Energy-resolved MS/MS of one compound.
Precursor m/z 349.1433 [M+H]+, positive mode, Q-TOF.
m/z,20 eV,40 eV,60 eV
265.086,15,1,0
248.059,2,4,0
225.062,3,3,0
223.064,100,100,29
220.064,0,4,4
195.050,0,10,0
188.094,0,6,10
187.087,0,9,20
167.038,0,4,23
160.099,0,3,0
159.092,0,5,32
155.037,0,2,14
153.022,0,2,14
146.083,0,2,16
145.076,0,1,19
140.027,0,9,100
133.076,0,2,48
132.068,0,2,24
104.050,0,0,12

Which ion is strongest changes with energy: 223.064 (C11H12ClN2O+) at the low end, 140.027 (C7H7ClN+) at the high end.
1. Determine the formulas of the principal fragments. 265.086 C12H14ClN4O+, 223.064 C11H12ClN2O+, 187.087 C11H11N2O+, 167.038 C8H8ClN2+, 159.092 C10H11N2+, 155.037 C7H8ClN2+, 153.022 C7H6ClN2+, 146.083 C9H10N2+
2. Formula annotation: C17H21ClN4O2
3. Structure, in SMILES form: CCCCc1nc(CNc2cc(N3CCCC3=O)ccc2Cl)no1
